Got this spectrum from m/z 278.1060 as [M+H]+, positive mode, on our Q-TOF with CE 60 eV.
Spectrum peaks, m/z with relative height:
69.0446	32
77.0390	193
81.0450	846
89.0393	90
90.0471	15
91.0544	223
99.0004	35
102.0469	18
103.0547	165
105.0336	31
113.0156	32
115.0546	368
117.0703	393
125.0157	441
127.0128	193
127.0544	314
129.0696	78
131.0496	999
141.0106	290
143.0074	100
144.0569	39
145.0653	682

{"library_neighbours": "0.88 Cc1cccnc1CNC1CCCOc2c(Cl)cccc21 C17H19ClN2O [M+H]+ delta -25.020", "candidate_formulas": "C14H16ClN3O (+1.9 ppm), C6H14F3N5O4 (-3.8 ppm), C15H11N5O (+8.5 ppm); 26 CHNOPSFCl formulas within 10 ppm", "formula": "C14H16ClN3O", "precursor_ion": "C14H17ClN3O+", "smiles": "Clc1cccc2c1OCCCC2NCc1ncc[nH]1", "name": "9-chloro-N-[(1H-imidazol-2-yl)methyl]-2,3,4,5-tetrahydro-1-benzoxepin-5-amine"}
